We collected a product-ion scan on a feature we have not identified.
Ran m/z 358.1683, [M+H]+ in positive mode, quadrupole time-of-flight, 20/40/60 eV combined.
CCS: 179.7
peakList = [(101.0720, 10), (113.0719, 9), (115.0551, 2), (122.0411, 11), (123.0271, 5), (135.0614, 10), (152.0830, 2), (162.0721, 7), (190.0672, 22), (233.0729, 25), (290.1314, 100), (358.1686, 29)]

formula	C18H20FN5O2
smiles	N(CCCn1ccnc1)C(=O)NCCc1coc(-c2ccc(F)cc2)n1
name	3-{2-[2-(4-fluorophenyl)-1,3-oxazol-4-yl]ethyl}-1-[3-(1H-imidazol-1-yl)propyl]urea
